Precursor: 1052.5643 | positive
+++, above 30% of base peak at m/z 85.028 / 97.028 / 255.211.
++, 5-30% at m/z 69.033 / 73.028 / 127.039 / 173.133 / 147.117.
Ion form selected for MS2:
[M+NH4]+
Top-ranked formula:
C50H82O22
Peak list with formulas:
255.211 C19H27+, 97.028 C5H5O2+, 85.028 C4H5O2+
Sum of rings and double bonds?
10
Name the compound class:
Steroids and steroid derivatives / Steroidal glycosides
Annotated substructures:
alcohol, glycoside, steroid-type tetracycle
Top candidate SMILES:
CC1CCC2(OC1)OC1CC3C4CCC5CC(OC6OC(CO)C(OC7OC(COC8OCC(O)C(O)C8O)C(OC8OC(CO)C(O)C(O)C8O)C(O)C7O)C(O)C6O)CCC5(C)C4CCC3(C)C1C2C
Organisms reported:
Asparagus filicinus
MS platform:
Orbitrap ID-X
Collision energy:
NCE 60
